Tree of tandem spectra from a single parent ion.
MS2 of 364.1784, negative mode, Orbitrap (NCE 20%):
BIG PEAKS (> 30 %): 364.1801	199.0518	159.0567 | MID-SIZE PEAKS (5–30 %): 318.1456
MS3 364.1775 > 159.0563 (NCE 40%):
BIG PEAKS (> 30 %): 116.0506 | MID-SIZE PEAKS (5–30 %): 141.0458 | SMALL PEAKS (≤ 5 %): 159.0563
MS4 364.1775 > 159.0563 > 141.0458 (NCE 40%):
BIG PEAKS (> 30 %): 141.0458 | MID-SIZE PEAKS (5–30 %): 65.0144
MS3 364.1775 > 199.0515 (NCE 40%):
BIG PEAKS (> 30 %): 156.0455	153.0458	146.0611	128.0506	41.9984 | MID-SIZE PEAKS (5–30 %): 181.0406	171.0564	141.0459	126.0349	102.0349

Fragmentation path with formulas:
C20H22N5O2- -(C11H15N3O)-> C9H7N2O- -(H2O)-> C9H5N2-
C20H22N5O2- -(C9H15N3)-> C11H7N2O2-
Precursor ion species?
[M-H]-
What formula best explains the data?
C20H23N5O2
Propose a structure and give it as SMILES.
Cc1cc(C2CCCN(C(=O)Cn3cc(C(N)=O)c4ccccc43)C2)n[nH]1
